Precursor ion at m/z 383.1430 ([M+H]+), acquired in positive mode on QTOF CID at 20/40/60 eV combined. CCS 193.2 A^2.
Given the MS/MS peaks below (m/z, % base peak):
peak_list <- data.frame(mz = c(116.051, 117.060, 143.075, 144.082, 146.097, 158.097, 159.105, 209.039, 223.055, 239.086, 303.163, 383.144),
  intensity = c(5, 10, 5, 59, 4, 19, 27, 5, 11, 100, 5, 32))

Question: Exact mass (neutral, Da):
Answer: 382.1351
Question: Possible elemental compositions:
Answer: C21H22N2O3S (+1.6 ppm), C18H29ClF2S2 (-2.6 ppm), C10H23Cl2F3N8 (-4.6 ppm), C16H22F4N2O2S (+5.0 ppm); 125 CHNOPSFCl formulas within 10 ppm
Question: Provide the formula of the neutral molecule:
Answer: C21H22N2O3S
Question: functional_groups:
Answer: aniline nitrogen; sulfonamide; benzene ring
Question: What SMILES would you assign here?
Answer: CC1Cc2cc(S(N)(=O)=O)ccc2N1CCOc1cccc2ccccc12
